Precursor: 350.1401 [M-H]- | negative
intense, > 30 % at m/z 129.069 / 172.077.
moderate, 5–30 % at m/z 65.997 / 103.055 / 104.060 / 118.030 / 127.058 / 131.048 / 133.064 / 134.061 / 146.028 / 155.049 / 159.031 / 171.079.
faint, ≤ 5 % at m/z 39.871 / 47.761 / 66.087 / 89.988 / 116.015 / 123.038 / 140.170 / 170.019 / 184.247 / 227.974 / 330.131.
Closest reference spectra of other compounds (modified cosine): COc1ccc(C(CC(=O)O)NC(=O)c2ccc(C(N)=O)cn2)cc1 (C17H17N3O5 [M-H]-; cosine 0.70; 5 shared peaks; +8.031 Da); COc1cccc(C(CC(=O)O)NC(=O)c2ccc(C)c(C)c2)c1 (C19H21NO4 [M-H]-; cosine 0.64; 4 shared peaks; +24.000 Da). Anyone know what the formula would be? C21H21NO4. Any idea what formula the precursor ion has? C21H20NO4-. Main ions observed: 172.077 C11H10NO-; 171.079 C12H11O-; 134.061 C8H8NO-; 131.048 C9H7O-; 129.069 C10H9-. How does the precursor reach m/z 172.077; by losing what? C10H10O3. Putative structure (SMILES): O=C(NC(CC(=O)O)c1cccc(OC)c1)C1C2Cc3ccccc3C21. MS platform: Bruker timsTOF Pro 2. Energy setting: 60 eV. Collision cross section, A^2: 194.8.
